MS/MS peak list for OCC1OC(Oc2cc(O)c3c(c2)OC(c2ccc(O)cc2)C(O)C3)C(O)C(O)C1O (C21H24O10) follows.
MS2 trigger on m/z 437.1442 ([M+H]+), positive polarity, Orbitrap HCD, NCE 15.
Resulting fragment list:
<mz>275.0916 139.0388 149.0596 107.0491</mz>
<intensity>1000 254 70 37</intensity>
<ion>"C15H15O5+" "C7H7O3+" "C9H9O2+" "C7H7O+"</ion>
